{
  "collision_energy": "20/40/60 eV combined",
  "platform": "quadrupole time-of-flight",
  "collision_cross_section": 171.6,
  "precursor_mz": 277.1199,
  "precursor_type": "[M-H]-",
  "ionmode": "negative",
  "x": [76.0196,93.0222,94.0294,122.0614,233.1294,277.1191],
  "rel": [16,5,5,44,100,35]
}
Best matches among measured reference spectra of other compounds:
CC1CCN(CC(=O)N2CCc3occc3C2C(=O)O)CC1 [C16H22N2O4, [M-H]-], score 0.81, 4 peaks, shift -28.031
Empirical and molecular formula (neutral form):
C14H18N2O4
Which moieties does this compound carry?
carboxylic acid; amide; pyridine; piperidine
What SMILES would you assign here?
CCOc1ccc(C(=O)N2CCCC(C(=O)O)C2)cn1
